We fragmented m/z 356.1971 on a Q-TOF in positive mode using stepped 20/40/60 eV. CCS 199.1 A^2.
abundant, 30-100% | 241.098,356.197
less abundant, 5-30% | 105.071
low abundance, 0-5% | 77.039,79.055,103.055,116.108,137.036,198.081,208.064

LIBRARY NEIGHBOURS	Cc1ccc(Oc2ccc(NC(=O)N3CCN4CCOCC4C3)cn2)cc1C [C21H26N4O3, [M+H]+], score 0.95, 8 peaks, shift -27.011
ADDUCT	[M+H]+
CANDIDATE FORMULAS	C20H25N3O3 (+0.7 ppm), C10H23F2N9O3 (+1.8 ppm), C20H25F4N (-7.0 ppm), C16H31ClFNO4 (-7.7 ppm), C16H29N5S2 (+9.5 ppm); 43 CHNOPSFCl formulas within 10 ppm
FORMULA	C20H25N3O3
PRECURSOR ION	C20H26N3O3+
SMILES	C1C(C)C(O)CCN1C(=O)Nc1ccc(Oc2ccc(C)c(C)c2)nc1
NAME	N-[6-(3,4-dimethylphenoxy)pyridin-3-yl]-4-hydroxy-3-methylpiperidine-1-carboxamide
